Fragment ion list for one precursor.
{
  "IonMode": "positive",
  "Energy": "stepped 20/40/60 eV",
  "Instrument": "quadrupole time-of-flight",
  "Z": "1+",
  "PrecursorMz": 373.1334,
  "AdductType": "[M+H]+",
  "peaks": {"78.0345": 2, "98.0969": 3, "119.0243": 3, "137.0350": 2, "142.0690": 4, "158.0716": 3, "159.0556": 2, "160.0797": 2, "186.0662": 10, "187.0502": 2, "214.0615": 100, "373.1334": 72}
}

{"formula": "C18H20N4O3S", "smiles": "O=C(Nc1ccc(Oc2cccnc2)nc1)N1CCC2CCC(C1)S2=O"}
